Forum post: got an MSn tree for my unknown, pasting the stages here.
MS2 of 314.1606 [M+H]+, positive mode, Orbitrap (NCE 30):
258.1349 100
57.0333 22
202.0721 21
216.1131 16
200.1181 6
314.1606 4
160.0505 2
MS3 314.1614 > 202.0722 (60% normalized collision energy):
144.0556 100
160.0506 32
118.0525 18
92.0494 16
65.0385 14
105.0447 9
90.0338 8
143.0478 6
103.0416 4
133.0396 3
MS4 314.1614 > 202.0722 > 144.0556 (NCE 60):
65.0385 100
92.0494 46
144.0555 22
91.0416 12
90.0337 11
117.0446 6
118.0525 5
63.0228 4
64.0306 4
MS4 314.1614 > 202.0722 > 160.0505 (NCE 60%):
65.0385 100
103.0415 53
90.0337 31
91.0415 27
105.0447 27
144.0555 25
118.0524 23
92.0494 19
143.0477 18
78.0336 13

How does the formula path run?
C16H20N5O2+ -(C7H12O)-> C9H8N5O+ -(CH2N2O)-> C8H6N3+
C16H20N5O2+ -(C7H12O)-> C9H8N5O+ -(CH2N2)-> C8H6N3O+
Formula: C16H19N5O2. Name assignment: N-[4-(1-isobutyl-1H-benzimidazol-2-yl)-1,2,5-oxadiazol-3-yl]propanamide. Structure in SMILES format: CCC(=O)Nc1nonc1-c1nc2ccccc2n1CC(C)C.
